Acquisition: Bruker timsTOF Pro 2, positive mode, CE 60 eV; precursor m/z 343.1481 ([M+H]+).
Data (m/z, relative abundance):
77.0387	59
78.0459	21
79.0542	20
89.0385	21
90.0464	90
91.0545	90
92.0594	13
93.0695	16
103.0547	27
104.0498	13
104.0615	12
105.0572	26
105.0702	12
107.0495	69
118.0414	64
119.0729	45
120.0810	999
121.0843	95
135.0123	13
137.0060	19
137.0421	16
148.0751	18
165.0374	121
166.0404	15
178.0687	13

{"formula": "C19H22N2O2S", "smiles": "c1(CN(C)C(=O)c2cc3c(s2)CCCC3)ccc(C(=O)NC)cc1"}
